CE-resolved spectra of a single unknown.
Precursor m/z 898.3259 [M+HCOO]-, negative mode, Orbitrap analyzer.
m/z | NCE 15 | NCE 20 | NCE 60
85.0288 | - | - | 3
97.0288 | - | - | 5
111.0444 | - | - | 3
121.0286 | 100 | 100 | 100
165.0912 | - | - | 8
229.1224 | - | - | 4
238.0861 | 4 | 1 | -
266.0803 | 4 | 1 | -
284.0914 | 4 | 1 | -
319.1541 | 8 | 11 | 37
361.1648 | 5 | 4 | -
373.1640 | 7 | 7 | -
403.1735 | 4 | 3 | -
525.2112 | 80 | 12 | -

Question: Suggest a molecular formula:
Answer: C47H51NO14
Question: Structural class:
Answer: Diterpenoids
Question: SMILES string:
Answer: CC(=O)OC1C(=O)C2(C)C(O)CC3OCC3(OC(C)=O)C2C(OC(=O)c2ccccc2)C2(O)CC(OC(=O)C(O)C(NC(=O)c3ccccc3)c3ccccc3)C(C)=C1C2(C)C
Question: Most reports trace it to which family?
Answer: Taxaceae
